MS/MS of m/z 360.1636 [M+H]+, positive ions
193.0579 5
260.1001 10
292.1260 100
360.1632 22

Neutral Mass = 359.1558
Candidate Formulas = C18H19F2N5O (+1.6 ppm), C20H25NO3S (+2.3 ppm), C14H27F2NO5S (-4.1 ppm), C14H26N5O2PS (+5.1 ppm); 62 CHNOPSFCl formulas within 10 ppm
Formula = C18H19F2N5O
Fragments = 292.1260 C15H16F2N3O+; 260.1001 C14H12F2N3+; 193.0579 C10H7F2N2+
Groups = methoxy; tertiary amine; benzene ring; pyrrolidine; imidazole; pyrazole; aryl fluoride
Smiles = COC1CC(c2ncc[nH]2)N(Cc2ccn(-c3c(F)cccc3F)n2)C1
Instrument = Bruker timsTOF Pro 2
Collision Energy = 20 eV
Ccs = 178.7
